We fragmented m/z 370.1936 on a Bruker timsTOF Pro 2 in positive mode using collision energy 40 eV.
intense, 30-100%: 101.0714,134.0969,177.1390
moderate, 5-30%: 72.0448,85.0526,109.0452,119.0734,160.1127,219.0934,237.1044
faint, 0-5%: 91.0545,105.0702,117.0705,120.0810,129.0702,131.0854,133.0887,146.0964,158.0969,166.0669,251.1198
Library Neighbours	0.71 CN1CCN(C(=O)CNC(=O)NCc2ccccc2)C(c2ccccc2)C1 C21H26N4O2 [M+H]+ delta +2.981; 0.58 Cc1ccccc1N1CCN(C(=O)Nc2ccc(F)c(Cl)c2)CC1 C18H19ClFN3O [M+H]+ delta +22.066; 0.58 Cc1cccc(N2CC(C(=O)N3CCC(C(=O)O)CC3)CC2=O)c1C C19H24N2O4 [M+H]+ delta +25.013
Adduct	[M+H]+
Neutral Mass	369.1853
Candidate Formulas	C13H31N5O3S2 (-1.4 ppm), C21H24FN3O2 (+2.9 ppm), C10H24FN9O5 (-5.7 ppm), C18H25F6N (-7.6 ppm), C15H29F2N3O3S (-9.3 ppm); 49 CHNOPSFCl formulas within 10 ppm
Formula	C21H24FN3O2
Fragments	237.1044 C12H14FN2O2+, 219.0934 C12H12FN2O+, 177.1390 C11H17N2+, 134.0969 C9H12N+, 109.0452 C7H6F+, 101.0714 C4H9N2O+, 85.0526 C4H7NO+, 72.0448 C3H6NO+
Diagnostic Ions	109.0452 = fluorobenzyl
Smiles	CN1CCN(C(=O)CNC(=O)Cc2cccc(F)c2)C(c2ccccc2)C1
